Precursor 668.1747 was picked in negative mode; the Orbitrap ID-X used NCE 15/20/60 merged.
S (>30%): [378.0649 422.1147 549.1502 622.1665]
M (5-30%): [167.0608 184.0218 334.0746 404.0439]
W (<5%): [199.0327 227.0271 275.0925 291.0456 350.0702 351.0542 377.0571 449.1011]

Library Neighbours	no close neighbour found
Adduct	[M+HCOO]-
Formula	C29H27F2N7O5S
Precursor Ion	C30H28F2N7O7S-
Neutral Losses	CH2O2 (formic acid from the adduct) to 622.1665
Smiles	CONC(=O)Nc1ccc(-c2sc3c(c2CN(C)C)c(=O)n(-c2ccc(OC)nn2)c(=O)n3Cc2c(F)cccc2F)cc1
Name	Relugolix
